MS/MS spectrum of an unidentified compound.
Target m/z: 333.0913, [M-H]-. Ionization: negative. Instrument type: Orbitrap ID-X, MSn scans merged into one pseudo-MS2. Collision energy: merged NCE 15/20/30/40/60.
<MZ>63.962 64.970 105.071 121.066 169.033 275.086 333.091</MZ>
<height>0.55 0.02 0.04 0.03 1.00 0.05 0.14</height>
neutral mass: 334.0987
precursor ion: C16H17N2O4S-
formula: C16H18N2O4S
groups: carboxylic acid; sulfonamide; benzene ring; pyridine
smiles: CCc1ccccc1S(=O)(=O)N(CC(=O)O)Cc1cccnc1
